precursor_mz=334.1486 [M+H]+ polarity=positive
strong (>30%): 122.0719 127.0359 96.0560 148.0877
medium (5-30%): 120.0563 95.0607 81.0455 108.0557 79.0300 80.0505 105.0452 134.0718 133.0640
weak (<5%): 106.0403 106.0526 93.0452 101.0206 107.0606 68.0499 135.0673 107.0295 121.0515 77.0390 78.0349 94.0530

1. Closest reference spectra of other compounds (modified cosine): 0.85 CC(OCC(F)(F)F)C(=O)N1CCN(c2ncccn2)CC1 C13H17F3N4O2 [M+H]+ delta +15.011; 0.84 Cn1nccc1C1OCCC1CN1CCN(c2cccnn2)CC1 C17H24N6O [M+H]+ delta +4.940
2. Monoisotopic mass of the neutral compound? 333.1401
3. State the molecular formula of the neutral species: C16H17F2N5O
4. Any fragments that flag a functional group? 77.0390 = phenyl
5. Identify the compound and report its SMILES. O=C(NCc1cc(F)ccc1F)N1CCN(c2cccnn2)CC1
6. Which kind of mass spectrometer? Bruker timsTOF Pro 2
7. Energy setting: 60 eV
8. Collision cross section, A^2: 165.6
